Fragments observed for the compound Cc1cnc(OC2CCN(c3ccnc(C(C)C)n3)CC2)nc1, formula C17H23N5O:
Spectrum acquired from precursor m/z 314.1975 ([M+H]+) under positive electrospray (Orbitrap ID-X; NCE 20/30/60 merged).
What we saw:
- +++ over 30%: 150.1024 [C8H12N3+]; 204.1495 [C12H18N3+]; 314.1979 [C17H24N5O+]
- ++ 5 to 30%: 111.0551 [C5H7N2O+]; 121.0760 [C7H9N2+]; 176.1182 [C10H14N3+]
- + up to 5%: 79.0290 [C4H3N2+]; 91.0540
